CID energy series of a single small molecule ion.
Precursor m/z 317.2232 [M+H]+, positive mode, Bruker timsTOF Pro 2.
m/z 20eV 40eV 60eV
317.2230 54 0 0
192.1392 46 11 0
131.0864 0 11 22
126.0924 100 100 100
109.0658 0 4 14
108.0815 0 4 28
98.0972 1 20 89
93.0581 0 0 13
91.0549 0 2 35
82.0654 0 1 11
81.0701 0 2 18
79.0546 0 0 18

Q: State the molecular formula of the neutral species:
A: C19H28N2O2
Q: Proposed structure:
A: O=C(C1CCCNCC1)N1CCOC(CCc2ccccc2)C1
Q: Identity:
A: 4-[2-(2-phenylethyl)morpholine-4-carbonyl]azepane
